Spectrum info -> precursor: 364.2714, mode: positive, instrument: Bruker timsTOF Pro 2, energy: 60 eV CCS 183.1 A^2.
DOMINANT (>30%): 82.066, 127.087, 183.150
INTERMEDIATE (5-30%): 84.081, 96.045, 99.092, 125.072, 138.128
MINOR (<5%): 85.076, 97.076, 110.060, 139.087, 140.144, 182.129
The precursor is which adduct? [M+H]+. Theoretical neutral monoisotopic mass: 363.2634. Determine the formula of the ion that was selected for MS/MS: C19H34N5O2+. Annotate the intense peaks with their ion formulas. 183.150 C10H19N2O+, 127.087 C6H11N2O+, 82.066 C5H8N+. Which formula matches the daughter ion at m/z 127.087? C6H11N2O+. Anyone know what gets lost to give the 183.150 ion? C9H15N3O. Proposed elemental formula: C19H33N5O2. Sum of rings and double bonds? 6. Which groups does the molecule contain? tertiary amine; urea; piperazine; pyrrolidine. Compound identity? 4-[(3-methyl-1,2-oxazol-5-yl)methyl]-N-{[1-(2-methylpropyl)pyrrolidin-3-yl]methyl}piperazine-1-carboxamide. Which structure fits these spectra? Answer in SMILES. Cc1cc(CN2CCN(C(=O)NCC3CCN(CC(C)C)C3)CC2)on1.
